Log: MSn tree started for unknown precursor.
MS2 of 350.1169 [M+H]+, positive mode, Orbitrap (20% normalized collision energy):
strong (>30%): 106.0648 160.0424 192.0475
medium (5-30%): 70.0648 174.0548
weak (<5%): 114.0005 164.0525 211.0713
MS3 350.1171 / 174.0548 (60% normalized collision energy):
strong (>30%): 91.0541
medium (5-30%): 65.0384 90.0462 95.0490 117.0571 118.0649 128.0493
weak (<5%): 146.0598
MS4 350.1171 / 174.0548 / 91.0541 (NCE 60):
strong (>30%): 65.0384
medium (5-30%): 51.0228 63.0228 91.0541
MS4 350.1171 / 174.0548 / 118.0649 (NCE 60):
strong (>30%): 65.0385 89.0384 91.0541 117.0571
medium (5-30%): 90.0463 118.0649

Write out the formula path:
C16H20N3O4S+, minus C6H12N2O2S gives C10H8NO2+, minus C3HNO2 gives C7H7+
C16H20N3O4S+, minus C6H12N2O2S gives C10H8NO2+, minus C2O2 gives C8H8N+
Elemental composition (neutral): C16H19N3O4S
Any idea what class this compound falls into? Organoheterocyclic compounds > Lactams > Beta lactams
NP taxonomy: Amino acids and Peptides / β-lactams / Penicillins
Inferred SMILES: CC1(C)SC2C(NC(=O)C(N)c3ccccc3)C(=O)N2C1C(=O)O
Library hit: Ampicillin
